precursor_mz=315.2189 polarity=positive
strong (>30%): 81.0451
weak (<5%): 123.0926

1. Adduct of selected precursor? [M+H]+
2. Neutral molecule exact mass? 314.2107
3. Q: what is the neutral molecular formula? C18H26N4O
4. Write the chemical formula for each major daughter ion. 123.0926 C7H11N2+; 81.0451 C4H5N2+
5. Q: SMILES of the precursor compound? Cc1cccc(OC2CCN(Cc3cnn(C(C)C)c3)CC2)n1
6. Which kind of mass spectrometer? Bruker timsTOF Pro 2
7. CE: 60 eV
8. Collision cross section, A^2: 187.3
